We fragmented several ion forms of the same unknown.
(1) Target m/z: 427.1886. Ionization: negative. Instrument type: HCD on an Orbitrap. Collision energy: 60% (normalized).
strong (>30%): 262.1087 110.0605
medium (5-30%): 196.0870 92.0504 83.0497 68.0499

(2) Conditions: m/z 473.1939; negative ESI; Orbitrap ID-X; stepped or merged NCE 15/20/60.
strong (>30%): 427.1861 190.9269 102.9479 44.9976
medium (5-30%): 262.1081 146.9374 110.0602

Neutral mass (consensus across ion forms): 428.1959 from 427.1886 as [M-H]-; 428.1957 from 473.1939 as [M+HCOO]-
Q: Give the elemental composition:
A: C24H24N6O2
Q: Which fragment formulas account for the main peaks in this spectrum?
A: from the [M-H]- precursor, 262.1087 C15H12N5-; 110.0605 C6H8NO-; 92.0504 C6H6N-; 83.0497 C5H7O-; 68.0499 C4H6N-
Q: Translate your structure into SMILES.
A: Cc1ccc(CNC(=O)CCc2nnc3c4cc(-c5ccc(C)c(C)c5)nn4ccn23)o1
